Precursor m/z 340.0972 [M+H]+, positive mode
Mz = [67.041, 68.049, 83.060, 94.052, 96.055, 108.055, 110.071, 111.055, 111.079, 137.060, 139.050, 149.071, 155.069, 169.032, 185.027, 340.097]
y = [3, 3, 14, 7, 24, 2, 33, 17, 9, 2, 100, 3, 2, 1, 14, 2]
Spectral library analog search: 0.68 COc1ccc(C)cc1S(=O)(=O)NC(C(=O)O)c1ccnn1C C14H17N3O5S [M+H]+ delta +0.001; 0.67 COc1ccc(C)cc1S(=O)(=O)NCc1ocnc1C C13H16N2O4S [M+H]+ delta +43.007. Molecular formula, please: C14H17N3O5S. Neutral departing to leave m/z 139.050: C8H11NO3S. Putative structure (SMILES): CCOc1ccc(S(=O)(=O)NC(C(=O)O)c2cnn(C)c2)cc1. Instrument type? Orbitrap ID-X. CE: 30% (normalized).
